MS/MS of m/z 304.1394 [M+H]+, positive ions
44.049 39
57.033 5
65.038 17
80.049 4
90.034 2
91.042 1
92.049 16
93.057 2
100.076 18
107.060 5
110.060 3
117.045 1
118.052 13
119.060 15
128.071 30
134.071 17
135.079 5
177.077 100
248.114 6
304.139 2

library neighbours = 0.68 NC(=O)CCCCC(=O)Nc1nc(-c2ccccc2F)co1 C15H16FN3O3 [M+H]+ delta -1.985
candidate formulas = C14H20ClF2N3 (+2.4 ppm), C10H22FNO8 (-2.7 ppm), C14H17N5O3 (-3.4 ppm); 15 CHNOPSFCl formulas within 5 ppm
formula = C14H17N5O3
groups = amide, benzene ring
smiles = c1ccc(-c2n[nH]c(=O)[nH]2)cc1NC(=O)C(C)NC(=O)CC
instrument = Orbitrap ID-X, MSn scans merged into one pseudo-MS2
collision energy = merged NCE 15/20/40/60
